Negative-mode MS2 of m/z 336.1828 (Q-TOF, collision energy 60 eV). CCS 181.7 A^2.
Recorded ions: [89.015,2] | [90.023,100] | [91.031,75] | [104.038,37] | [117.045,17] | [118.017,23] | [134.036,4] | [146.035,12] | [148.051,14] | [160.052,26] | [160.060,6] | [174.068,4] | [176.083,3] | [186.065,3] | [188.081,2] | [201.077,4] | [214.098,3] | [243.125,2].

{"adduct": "[M-H]-", "formula": "C19H23N5O", "name": "5-(4-{methyl[(pyridin-2-yl)methyl]amino}azepane-1-carbonyl)-1H-pyrrole-3-carbonitrile", "smiles": "CN(Cc1ccccn1)C1CCCN(C(=O)c2cc(C#N)c[nH]2)CC1"}
